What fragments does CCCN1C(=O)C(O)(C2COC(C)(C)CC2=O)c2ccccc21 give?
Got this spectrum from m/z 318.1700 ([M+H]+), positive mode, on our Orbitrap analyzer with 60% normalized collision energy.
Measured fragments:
large [> 30 %]: 200.1071 [C13H14NO+],158.0601 [C10H8NO+],130.0652 [C9H8N+] | medium [5–30 %]: 172.1123 [C12H14N+],172.0395 [C10H6NO2+],157.0888 [C11H11N+],148.0394 [C8H6NO2+],144.0809 [C10H10N+],143.0731 [C10H9N+],115.0543 [C9H7+],103.0542 [C8H7+],83.0491 [C5H7O+] | small [≤ 5 %]: 171.0681 [C11H9NO+],116.0496 [C8H6N+],55.0543 [C4H7+],43.0543 [C3H7+],41.0387 [C3H5+]
